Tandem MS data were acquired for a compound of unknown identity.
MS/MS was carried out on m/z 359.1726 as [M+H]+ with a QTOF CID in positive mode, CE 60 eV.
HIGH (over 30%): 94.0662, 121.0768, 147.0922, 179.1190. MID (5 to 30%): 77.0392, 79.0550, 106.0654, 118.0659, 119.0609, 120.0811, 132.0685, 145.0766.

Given [M+H]+, one obtains M = 359.1726 - 1.0073 = 358.1653 Da.
Tolerance 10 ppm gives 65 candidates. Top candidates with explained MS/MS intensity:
C15H23FN4O5 +0.2 ppm, 100%
C18H22N4O4 +3.4 ppm, 100%
C18H23ClN6 -5.4 ppm, 100%
Both C18H22N4O4 and C18H23ClN6 annotate the same product ions, yet the formula is C18H22N4O4 (+3.4 ppm, RDBE 10).
Identify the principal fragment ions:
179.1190 C10H15N2O+, loss of C8H8N2O3
147.0922 C9H11N2+, loss of C9H12N2O4
132.0685 C8H8N2+, loss of C10H15N2O4
121.0768 C7H9N2+, loss of C11H14N2O4
120.0811 C8H10N+, loss of C10H13N3O4
94.0662 C6H8N+, loss of C12H15N3O4
77.0392 C6H5+, loss of C12H18N4O4
For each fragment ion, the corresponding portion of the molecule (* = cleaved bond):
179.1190 *C1CCCc2cn(CCOC)nc21
147.0922 *CCn1cc2c(n1)C(*)CCC2
132.0685 *Cn1cc2c(n1)C(*)CCC2
121.0768 *C1CCCc2cn(*)nc21
Output: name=6-{[2-(2-methoxyethyl)-4,5,6,7-tetrahydro-2H-indazol-7-yl]carbamoyl}-2-methylpyridine-3-carboxylic acid; formula=C18H22N4O4; smiles=COCCn1cc2c(n1)C(NC(=O)c1ccc(C(=O)O)c(C)n1)CCC2
Be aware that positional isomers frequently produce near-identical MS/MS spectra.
